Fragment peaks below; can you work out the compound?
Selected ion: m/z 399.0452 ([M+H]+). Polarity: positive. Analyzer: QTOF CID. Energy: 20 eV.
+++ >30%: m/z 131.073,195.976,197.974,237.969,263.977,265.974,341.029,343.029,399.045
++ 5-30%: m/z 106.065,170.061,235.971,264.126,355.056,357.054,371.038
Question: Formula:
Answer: C18H15BrN4O2
Question: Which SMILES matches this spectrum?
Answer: c1(NC(=O)c2nnn(-c3cccc(Br)c3)c2C)ccc2c(c1)COC2
